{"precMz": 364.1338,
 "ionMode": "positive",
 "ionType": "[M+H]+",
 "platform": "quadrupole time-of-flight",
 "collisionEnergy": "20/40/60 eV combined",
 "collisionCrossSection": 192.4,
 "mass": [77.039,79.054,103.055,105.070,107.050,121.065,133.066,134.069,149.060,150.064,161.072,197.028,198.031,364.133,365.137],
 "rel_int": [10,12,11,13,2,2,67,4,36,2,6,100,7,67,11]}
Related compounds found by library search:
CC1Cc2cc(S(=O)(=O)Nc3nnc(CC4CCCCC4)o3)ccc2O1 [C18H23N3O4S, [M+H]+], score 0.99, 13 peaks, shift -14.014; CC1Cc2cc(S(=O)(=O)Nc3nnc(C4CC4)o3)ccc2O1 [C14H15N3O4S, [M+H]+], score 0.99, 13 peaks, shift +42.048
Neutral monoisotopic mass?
363.1253
What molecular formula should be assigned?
C17H21N3O4S
Note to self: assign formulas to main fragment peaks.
197.028 C9H9O3S+, 133.066 C9H9O+, 105.070 C8H9+, 103.055 C8H7+, 79.054 C6H7+
Diagnostic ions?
77.039 = phenyl
Give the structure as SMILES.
CC1Cc2cc(S(=O)(=O)Nc3nnc(CC4CCCC4)o3)ccc2O1
Putative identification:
N-[5-(cyclopentylmethyl)-1,3,4-oxadiazol-2-yl]-2-methyl-2,3-dihydro-1-benzofuran-5-sulfonamide
